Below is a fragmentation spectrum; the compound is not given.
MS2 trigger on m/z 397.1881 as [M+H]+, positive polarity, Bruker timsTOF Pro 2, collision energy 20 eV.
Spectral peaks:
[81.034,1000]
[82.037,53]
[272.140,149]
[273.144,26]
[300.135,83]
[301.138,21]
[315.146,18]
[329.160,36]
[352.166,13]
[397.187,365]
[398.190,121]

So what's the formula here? C21H24N4O4. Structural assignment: C(=O)(Cn1nc(C2OCCC2c2ccccc2)n(CC)c1=O)NCc1ccco1.
